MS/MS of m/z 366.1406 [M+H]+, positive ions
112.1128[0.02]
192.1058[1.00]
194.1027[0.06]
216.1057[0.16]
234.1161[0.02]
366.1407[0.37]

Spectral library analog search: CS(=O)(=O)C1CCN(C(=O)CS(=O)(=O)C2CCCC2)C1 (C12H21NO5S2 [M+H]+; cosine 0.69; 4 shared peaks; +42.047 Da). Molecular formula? C15H27NO5S2. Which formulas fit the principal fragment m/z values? 216.1057 C10H18NO2S+; 192.1058 C8H18NO2S+. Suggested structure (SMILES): CCCCN(C(=O)CS(=O)(=O)C1CCCC1)C1CCS(=O)(=O)C1. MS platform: Bruker timsTOF Pro 2. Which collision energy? 20 eV. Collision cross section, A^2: 183.5.
